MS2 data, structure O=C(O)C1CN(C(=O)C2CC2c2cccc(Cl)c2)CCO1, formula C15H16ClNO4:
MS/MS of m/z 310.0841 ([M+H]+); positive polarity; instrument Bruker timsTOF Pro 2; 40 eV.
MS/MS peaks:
mz,intensity
86.061,7
115.055,13
116.062,13
143.050,5
144.058,100
151.032,5
161.016,6
179.027,6
CCS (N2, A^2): 169.9
